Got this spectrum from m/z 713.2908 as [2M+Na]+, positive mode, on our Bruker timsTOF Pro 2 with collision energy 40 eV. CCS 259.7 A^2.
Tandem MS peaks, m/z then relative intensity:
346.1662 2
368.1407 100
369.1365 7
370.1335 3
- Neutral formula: C18H23N3O2S
